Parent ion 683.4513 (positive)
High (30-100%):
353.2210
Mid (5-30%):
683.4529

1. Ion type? [2M+Na]+
2. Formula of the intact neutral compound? C20H30N2O2
3. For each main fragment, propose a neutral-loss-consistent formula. 353.2210 C20H30N2NaO2+
4. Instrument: Bruker timsTOF Pro 2
5. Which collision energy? 20 eV
6. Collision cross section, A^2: 267.9
